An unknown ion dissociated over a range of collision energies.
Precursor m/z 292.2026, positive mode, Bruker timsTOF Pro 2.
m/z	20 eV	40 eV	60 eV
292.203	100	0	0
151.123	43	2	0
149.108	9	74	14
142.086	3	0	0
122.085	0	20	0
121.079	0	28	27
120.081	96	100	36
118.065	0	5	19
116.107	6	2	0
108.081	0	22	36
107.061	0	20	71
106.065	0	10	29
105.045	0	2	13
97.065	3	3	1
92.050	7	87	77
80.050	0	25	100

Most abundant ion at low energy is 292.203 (C16H26N3O2+); at high energy it is 80.050 (C5H6N+).
Fragmented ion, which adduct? [M+H]+
Elemental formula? C16H25N3O2
Propose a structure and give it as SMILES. CCC(c1ccncc1)N(C)C(=O)NCCC1CCCO1
